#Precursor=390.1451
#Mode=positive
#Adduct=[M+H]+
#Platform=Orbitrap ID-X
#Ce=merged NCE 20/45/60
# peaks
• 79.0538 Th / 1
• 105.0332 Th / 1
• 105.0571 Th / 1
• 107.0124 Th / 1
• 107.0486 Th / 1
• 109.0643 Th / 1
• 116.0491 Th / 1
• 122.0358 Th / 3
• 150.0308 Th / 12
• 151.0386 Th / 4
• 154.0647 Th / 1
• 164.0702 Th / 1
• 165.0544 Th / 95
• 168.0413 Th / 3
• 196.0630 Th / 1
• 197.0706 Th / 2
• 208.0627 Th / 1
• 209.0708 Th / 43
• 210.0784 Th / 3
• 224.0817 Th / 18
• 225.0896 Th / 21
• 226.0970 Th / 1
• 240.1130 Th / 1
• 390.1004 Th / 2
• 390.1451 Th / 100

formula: C22H19N3O4
groups: amide; methoxy; benzene ring; pyridine
smiles: COc1cccc(OC)c1C(=O)NCc1ccc(-c2nc3ncccc3o2)cc1
name: 2,6-dimethoxy-N-(4-[1,3]oxazolo[4,5-b]pyridin-2-ylbenzyl)benzamide
